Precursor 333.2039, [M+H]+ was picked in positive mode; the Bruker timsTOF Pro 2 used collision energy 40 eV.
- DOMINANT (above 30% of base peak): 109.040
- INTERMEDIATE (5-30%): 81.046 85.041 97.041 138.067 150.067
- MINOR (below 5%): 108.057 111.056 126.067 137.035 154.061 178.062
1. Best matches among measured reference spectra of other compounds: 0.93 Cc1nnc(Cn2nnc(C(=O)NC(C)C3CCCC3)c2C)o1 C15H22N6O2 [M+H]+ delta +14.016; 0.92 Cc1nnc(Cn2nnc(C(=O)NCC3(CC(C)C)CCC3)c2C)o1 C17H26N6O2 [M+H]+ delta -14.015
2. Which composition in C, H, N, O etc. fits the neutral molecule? C16H24N6O2
3. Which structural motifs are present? amide; long alkyl chain
4. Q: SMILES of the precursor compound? Cc1nnc(Cn2nnc(C(=O)NC3CCCCCCC3)c2C)o1
